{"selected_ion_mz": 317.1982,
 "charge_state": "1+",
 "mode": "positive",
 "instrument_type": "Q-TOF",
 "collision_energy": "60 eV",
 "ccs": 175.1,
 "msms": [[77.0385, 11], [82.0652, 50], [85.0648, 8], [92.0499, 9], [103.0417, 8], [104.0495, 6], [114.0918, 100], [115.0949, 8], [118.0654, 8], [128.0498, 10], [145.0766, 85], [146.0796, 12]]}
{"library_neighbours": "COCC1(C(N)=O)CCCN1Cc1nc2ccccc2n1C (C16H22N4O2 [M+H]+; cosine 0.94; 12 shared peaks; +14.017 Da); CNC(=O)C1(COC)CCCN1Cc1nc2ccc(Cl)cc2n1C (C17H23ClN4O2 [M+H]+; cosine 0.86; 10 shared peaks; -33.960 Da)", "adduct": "[M+H]+", "neutral_mass": "316.1899", "candidate_formulas": "C10H24N10S (+1.0 ppm), C8H26FN8O2P (+2.8 ppm), C17H24N4O2 (+3.2 ppm), C12H25ClN8 (+5.9 ppm), C16H28O6 (+7.4 ppm); 19 CHNOPSFCl formulas within 10 ppm", "formula": "C17H24N4O2", "fragments": "145.0766 C9H9N2+, 128.0498 C9H6N+, 114.0918 C6H12NO+, 92.0499 C6H6N+, 85.0648 C5H9O+, 82.0652 C5H8N+, 77.0385 C6H5+", "diagnostic_ions": "77.0385 = phenyl", "groups": "amide, methoxy, tertiary amine, benzene ring, pyrrolidine, imidazole", "smiles": "CNC(=O)C1(COC)CCCN1Cc1nc2ccccc2n1C", "name": "2-(methoxymethyl)-N-methyl-1-[(1-methyl-1H-1,3-benzodiazol-2-yl)methyl]pyrrolidine-2-carboxamide"}
